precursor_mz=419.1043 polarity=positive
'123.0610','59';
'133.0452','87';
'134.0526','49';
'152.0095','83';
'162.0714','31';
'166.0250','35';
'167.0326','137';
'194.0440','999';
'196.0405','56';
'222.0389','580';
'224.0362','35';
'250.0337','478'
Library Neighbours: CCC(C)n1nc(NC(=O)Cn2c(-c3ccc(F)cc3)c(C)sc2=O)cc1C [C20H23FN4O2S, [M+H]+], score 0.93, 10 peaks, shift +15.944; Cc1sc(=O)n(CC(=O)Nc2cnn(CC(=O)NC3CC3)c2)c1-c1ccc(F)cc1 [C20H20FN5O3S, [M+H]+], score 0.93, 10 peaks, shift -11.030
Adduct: [M+H]+
Neutral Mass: 418.0963
Candidate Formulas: C13H24FN2O8PS (-1.1 ppm), C11H22Cl2FN8O2P (+1.4 ppm), C21H17F3N2O2S (+1.8 ppm), C17H23ClF4O3S (-5.3 ppm); 256 CHNOPSFCl formulas within 10 ppm
Formula: C21H17F3N2O2S
Smiles: Cc1sc(=O)n(CC(=O)N2CCCc3c(F)cc(F)cc32)c1-c1ccc(F)cc1
Instrument: Bruker timsTOF Pro 2
Collision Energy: 20/40/60 eV combined
Ccs: 181.4
